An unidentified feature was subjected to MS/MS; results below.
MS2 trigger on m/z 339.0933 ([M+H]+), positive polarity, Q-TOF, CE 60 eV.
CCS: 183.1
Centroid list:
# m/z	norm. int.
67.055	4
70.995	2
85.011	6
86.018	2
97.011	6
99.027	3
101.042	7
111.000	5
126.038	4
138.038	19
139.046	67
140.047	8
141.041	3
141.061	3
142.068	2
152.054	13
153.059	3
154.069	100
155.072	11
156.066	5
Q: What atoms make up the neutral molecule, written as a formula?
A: C16H19ClN2O2S
Q: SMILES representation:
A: CCc1nc(CCNC(=O)COc2ccc(Cl)cc2)sc1C
